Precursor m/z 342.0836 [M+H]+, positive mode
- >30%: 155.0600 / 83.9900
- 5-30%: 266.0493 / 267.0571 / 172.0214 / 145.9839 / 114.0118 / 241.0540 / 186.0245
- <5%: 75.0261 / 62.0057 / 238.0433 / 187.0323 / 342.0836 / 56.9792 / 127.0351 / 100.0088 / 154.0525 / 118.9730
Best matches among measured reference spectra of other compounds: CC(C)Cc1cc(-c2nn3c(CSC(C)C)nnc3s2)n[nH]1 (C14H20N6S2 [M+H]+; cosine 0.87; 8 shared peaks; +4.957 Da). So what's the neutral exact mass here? 341.0769. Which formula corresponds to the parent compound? C16H15N5S2. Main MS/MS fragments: 267.0571 C13H9N5S+; 266.0493 C13H8N5S+; 75.0261 C3H7S+. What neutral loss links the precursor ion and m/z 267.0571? C3H7S. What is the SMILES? CC(C)SCc1nnc2sc(-c3cccc4cccnc34)nn12. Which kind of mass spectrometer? Orbitrap ID-X. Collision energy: NCE 45.
